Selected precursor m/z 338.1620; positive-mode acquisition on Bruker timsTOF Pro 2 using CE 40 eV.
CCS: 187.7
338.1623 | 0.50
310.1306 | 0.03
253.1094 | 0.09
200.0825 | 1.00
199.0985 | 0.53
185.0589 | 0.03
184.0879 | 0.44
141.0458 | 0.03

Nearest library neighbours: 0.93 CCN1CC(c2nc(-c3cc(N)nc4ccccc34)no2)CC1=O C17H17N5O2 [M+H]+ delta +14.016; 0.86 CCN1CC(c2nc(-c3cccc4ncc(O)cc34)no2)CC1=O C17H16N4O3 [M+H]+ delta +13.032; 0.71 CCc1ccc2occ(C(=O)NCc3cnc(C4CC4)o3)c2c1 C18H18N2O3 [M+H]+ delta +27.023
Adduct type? [M+H]+
Molecule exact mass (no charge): 337.1539
Chemical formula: C18H19N5O2
Fragment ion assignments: 253.1094 C14H13N4O+, 199.0985 C11H11N4+, 141.0458 C9H5N2+
Which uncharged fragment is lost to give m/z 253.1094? C4H7NO
Inferred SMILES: CCN1CC(c2nc(-c3cc(NC)nc4ccccc34)no2)CC1=O
